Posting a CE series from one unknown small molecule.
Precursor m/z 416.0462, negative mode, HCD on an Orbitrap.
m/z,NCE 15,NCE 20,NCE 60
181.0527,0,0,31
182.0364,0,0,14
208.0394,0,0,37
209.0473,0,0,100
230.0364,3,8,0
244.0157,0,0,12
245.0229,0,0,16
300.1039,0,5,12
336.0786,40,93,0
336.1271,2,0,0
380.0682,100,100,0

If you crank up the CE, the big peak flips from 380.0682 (C21H15ClNO4-) to 209.0473 (C13H7NO2-).
1. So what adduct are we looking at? [M+Cl]-
2. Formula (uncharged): C21H16ClNO4
3. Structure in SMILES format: O=C(Nc1ccc(Cl)c(C(=O)O)c1)c1ccc(OCc2ccccc2)cc1
